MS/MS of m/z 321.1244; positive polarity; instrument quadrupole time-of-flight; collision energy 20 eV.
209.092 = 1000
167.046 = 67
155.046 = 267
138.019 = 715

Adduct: [M+H]+
Neutral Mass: 320.1172
Candidate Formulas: C16H17FN2O4 (-0.3 ppm), C14H14F2N6O (-8.1 ppm), C8H18F2N4O7 (+8.6 ppm); 58 CHNOPSFCl formulas within 10 ppm
Formula: C16H17FN2O4
Smiles: CCC(CNC(=O)c1coc(C(N)=O)c1)Oc1cccc(F)c1
